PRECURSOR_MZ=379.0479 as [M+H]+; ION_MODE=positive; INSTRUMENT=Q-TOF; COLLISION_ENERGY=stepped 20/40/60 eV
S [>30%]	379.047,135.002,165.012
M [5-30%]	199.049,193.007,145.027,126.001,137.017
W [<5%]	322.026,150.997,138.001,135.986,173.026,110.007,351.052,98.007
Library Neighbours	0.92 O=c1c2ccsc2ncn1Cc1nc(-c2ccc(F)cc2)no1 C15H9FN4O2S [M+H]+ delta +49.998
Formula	C16H9F3N4O2S
Precursor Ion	C16H10F3N4O2S+
Fragments	351.052 C15H10F3N4OS+, 199.049 C9H6F3N2+, 145.027 C7H4F3+, 135.986 C6H2NOS+
Smiles	c1(-c2noc(Cn3cnc4sccc4c3=O)n2)ccc(C(F)(F)F)cc1
